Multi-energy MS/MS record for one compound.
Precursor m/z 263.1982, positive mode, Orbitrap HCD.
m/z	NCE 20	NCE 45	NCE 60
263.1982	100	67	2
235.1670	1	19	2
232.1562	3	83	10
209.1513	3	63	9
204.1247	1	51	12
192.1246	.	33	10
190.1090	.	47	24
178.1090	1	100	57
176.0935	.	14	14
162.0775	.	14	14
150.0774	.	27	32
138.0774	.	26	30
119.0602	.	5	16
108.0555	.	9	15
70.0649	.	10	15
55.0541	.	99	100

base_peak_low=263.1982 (C13H23N6+); base_peak_high=55.0541 (C4H7+)
adduct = [M+H]+
fragments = 235.1670 C11H19N6+, 232.1562 C12H18N5+, 209.1513 C9H17N6+, 204.1247 C10H14N5+, 192.1246 C9H14N5+, 190.1090 C9H12N5+, 178.1090 C8H12N5+, 176.0935 C8H10N5+
formula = C13H22N6
smiles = N1(c2cc(NCC3CC3)nc(N)n2)CCC(NC)C1
name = Adriforant
